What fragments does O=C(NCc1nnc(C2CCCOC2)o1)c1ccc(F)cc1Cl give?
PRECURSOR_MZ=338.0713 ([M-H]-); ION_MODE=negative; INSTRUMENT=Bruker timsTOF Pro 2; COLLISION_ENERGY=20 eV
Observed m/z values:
strong (>30%): 153.0669 208.0724 338.0717
medium (5-30%): 209.9998 311.0613
weak (<5%): 128.0713 174.0239
